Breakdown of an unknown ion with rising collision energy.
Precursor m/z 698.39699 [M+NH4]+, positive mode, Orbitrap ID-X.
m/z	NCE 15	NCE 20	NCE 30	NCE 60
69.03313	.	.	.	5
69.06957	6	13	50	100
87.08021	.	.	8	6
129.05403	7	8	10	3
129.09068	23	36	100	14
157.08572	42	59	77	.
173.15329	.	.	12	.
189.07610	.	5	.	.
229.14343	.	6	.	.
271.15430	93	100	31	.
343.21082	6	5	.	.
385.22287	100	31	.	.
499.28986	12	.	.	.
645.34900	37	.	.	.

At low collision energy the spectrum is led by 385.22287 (C20H33O7+); at high energy, 69.06957 (C5H9+) takes over.
- Annotate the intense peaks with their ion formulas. 645.34900 C32H53O13+, 499.28986 C26H43O9+, 385.22287 C20H33O7+, 271.15430 C14H23O5+, 173.15329 C10H21O2+, 157.08572 C8H13O3+, 129.09068 C7H13O2+, 129.05403 C6H9O3+
- So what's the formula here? C32H56O15
- Structural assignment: CCC(C)C(OC(C)=O)C(=O)OC(C(=O)OC(C(=O)OC(C(=O)OCC(O)C(O)C(O)C(O)CO)C(C)CC)C(C)CC)C(C)CC
